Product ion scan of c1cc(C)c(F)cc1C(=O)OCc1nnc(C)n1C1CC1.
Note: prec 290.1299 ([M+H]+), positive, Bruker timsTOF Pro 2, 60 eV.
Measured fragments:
# Small peaks (below 5%)
78.0351, 89.0396, 136.0876, 137.0517
# Mid-size peaks (5-30%)
137.0403
# Big peaks (above 30% of base peak)
83.0299, 109.0456
CCS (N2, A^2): 168.1
